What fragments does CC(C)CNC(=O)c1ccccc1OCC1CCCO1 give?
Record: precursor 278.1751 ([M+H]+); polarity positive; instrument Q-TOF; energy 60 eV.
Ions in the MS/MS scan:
- > 30 %: 77.0389 [C6H5+], 83.0496 [C5H7O+], 95.0494 [C6H7O+], 115.0549 [C9H7+], 121.0290 [C7H5O2+]
- 5–30 %: 91.0547 [C7H7+], 93.0338 [C6H5O+], 131.0493 [C9H7O+]
Ion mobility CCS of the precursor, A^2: 167.2
